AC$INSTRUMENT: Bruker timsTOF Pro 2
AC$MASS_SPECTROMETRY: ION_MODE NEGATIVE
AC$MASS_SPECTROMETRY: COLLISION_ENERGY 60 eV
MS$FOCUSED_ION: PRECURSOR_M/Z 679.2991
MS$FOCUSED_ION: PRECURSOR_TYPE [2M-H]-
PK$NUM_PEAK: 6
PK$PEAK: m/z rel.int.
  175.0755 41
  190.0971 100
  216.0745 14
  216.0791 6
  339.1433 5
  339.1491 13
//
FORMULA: C18H20N4O3
PRECURSOR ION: C36H39N8O6-
FRAGMENTS: 216.0791 C11H10N3O2-; 190.0971 C10H12N3O-
SMILES: COc1ccc(NC(=O)Cc2c(C)nc3c(c2C)c(=O)[nH]n3C)cc1
